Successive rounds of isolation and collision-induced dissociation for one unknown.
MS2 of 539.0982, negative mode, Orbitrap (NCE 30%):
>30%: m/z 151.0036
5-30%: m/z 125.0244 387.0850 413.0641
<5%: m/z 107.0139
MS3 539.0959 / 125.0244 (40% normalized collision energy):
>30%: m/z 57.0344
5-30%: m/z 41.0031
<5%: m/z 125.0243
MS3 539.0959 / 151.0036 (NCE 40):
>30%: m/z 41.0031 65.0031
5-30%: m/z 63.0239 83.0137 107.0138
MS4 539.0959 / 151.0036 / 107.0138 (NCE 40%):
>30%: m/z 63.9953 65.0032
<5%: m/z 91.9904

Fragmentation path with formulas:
C30H19O10-, minus C24H14O7 gives C6H5O3-
C30H19O10-, minus C23H16O6 gives C7H3O4-, minus CO2 gives C6H3O2-
Q: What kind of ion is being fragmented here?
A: [M-H]-
Q: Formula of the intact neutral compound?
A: C30H20O10
Q: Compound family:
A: Flavonoids / Biflavonoids and polyflavonoids
Q: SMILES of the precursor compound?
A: O=C1c2c(O)cc(O)cc2OC(c2ccc(O)cc2)C1c1c(O)cc(O)c2c(=O)cc(-c3ccc(O)cc3)oc12
Q: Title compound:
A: Volkensiflavone
